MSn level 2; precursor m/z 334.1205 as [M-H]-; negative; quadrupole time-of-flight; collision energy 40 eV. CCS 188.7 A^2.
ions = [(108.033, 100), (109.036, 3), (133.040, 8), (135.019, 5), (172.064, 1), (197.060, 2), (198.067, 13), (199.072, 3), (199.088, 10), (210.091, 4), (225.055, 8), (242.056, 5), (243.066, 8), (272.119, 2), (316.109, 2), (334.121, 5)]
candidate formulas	C19H17N3O3 (+2.3 ppm), C18H22ClNO3 (-3.1 ppm), C11H21N5O5S (+4.3 ppm), C14H18ClN7O (+4.9 ppm), C9H21N9OS2 (-9.8 ppm); 60 CHNOPSFCl formulas within 10 ppm
formula	C19H17N3O3
smiles	Cc1ccc(C(=O)Nc2cccn(Cc3ccccc3)c2=O)c(=O)[nH]1
name	N-(1-benzyl-2-oxo-1,2-dihydropyridin-3-yl)-6-methyl-2-oxo-1,2-dihydropyridine-3-carboxamide
